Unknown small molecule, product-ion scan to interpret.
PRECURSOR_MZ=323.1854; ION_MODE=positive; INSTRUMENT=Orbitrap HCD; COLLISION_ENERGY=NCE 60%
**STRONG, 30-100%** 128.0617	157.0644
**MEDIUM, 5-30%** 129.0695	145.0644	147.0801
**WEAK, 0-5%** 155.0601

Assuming [M+H]+, subtracting the adduct gives 323.1854 - 1.0073 = 322.1781 Da for the neutral.
Within 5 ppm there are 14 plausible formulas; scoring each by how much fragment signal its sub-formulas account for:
C18H26O5 +0.3 ppm, 46%
C9H20F2N10O -2.6 ppm, 100%
C19H22N4O -3.8 ppm, 100%
C19H27FOS +4.5 ppm, 98%
C11H24ClFN8 -4.7 ppm, 90%
Rather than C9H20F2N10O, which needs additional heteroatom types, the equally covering C19H22N4O is selected (-3.8 ppm, RDBE 11).
Taking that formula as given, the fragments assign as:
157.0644 C11H9O+, loss of C8H14N4
145.0644 C10H9O+, loss of C9H14N4
129.0695 C10H9+, loss of C9H14N4O
128.0617 C10H8+, loss of C9H15N4O
Confirmed: Cn1cnnc1C1CCN(C(=O)c2ccc3c(c2)CCC=C3)CC1 (C19H22N4O).
